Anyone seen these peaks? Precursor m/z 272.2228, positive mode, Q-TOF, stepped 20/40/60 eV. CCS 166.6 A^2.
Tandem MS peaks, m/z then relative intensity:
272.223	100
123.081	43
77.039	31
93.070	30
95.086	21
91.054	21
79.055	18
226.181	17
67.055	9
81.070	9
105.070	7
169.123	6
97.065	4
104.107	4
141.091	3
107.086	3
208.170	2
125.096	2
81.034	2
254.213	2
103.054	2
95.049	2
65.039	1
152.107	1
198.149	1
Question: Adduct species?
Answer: [M+H]+
Question: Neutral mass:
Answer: 271.2147
Question: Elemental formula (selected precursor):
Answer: C15H30NO3+
Question: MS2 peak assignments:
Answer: 226.181 C13H24NO2+; 123.081 C8H11O+; 95.086 C7H11+; 93.070 C7H9+; 91.054 C7H7+; 79.055 C6H7+; 77.039 C6H5+; 67.055 C5H7+
Question: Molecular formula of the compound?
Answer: C15H29NO3
Question: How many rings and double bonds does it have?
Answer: 2
Question: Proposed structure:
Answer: C1CC2(CCO1)C(NCC(O)C(C)C)CC2OCC
